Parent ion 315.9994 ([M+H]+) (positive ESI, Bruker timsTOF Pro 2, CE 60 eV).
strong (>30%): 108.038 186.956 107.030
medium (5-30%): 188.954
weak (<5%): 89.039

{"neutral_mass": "314.9906", "precursor_ion": "C12H12BrFNO3+", "fragments": "186.956 C7H5BrF+, 108.038 C7H5F+, 107.030 C7H4F+", "formula": "C12H11BrFNO3", "rdbe": "7", "groups": "carboxylic acid, amide, benzene ring, aryl fluoride, aryl bromide", "smiles": "O=C(O)C1(C(=O)NCc2ccc(F)cc2Br)CC1"}
